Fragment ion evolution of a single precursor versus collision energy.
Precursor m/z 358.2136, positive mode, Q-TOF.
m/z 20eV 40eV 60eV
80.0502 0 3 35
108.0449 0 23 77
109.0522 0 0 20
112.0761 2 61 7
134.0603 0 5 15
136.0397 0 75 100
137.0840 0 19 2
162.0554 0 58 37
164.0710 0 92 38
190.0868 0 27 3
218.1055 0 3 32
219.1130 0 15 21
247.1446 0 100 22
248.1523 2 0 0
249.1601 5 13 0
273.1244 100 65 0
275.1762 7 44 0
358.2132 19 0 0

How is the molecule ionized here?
[M+H]+
Molecular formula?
C20H27N3O3
Candidate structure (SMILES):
c1(C(C)Nc2cc(C(=O)N3CCCCC3)ccc2OCC)cc(C)on1
